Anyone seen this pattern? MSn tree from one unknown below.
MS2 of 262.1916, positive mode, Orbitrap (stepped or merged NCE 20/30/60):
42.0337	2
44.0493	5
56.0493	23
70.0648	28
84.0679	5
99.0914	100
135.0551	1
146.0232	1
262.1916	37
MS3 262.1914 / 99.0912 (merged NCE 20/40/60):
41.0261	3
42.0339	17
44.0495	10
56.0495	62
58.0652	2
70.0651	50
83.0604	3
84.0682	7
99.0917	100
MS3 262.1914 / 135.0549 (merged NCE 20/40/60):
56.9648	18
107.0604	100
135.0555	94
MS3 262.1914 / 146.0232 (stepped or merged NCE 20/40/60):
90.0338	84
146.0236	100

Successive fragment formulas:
C15H24N3O+, minus C10H13NO gives C5H11N2+
- Selected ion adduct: [M+H]+
- What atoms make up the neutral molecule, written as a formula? C15H23N3O
- Putative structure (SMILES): Cc1cc(C)c(NC(=O)CN2CCNCC2)c(C)c1
